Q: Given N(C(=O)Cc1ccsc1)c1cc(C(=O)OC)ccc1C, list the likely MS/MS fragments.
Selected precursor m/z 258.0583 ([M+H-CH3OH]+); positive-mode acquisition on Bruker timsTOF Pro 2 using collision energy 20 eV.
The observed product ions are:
strong (>30%): 160.0397 258.0588
medium (5-30%): 169.0888 202.0691 230.0643
weak (<5%): 97.0107 154.0658
CCS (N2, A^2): 154.6
